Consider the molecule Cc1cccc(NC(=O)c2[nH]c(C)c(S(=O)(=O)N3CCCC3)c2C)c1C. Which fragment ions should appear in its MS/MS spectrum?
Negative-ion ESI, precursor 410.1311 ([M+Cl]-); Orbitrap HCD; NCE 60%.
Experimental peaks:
<mz>157.019 227.085 229.097 239.118 240.126 256.120 304.087 374.153</mz>
<relInt>18 22 39 8 100 28 11 18</relInt>
<ann>"" "" "" "" "" "" "" "C19H24N3O3S-"</ann>
